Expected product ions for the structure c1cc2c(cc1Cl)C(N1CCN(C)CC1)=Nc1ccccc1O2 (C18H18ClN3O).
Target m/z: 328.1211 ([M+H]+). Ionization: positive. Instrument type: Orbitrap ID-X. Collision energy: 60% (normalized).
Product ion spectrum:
+++ (above 30% of base peak) at m/z 193.052 [C10H10ClN2+] / 271.064 [C15H12ClN2O+].
++ (5-30%) at m/z 42.034 [C2H4N+] / 58.065 [C3H8N+] / 84.081 [C5H10N+] / 200.026 [C12H7ClN+] / 228.021 [C13H7ClNO+] / 235.087 [C15H11N2O+] / 297.079 [C17H14ClN2O+].
+ (below 5%) at m/z 118.065 / 119.073 / 164.050 [C12H6N+] / 207.092 [C14H11N2+] / 208.100 [C14H12N2+] / 210.055 [C10H11ClN2O+].
